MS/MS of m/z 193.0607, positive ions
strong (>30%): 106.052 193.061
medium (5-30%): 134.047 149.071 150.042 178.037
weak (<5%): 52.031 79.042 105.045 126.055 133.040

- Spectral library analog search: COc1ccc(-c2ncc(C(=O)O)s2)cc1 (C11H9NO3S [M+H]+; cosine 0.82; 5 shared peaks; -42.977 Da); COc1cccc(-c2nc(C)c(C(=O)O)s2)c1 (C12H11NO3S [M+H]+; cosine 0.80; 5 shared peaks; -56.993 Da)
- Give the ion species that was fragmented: [M+H]+
- Best-fit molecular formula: C9H8N2O3
- Peak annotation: 178.037 C8H6N2O3+; 150.042 C7H6N2O2+; 149.071 C8H9N2O+; 134.047 C7H6N2O+; 106.052 C6H6N2+
- In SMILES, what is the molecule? COc1ccn2c(C(=O)O)cnc2c1
- Substance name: 7-METHOXYIMIDAZO[1,2-A]PYRIDINE-3-CARBOXYLIC ACID
- MS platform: Orbitrap ID-X, MSn scans merged into one pseudo-MS2
- CE: NCE 15/20/40/45/60 merged
